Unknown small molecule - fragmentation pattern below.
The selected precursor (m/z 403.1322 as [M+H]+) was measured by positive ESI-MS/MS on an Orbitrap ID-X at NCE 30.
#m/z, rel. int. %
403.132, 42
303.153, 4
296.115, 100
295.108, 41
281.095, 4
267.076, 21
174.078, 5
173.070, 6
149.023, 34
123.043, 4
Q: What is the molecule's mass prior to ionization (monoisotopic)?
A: 402.1249
Q: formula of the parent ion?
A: C20H23N2O5S+
Q: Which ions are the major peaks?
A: 296.115 C17H16N2O3+, 295.108 C17H15N2O3+, 281.095 C13H17N2O3S+, 267.076 C15H11N2O3+, 174.078 C10H10N2O+, 173.070 C10H9N2O+, 149.023 C8H5O3+, 123.043 C7H7O2+
Q: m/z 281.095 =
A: C13H17N2O3S+
Q: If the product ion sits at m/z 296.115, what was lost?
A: C3H7O2S
Q: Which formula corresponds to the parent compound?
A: C20H22N2O5S
Q: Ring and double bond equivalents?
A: 11
Q: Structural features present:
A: amide, aniline nitrogen, sulfonamide, benzene ring
Q: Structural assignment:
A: CCCS(=O)(=O)N1CCCc2ccc(NC(=O)c3ccc4c(c3)OCO4)cc21
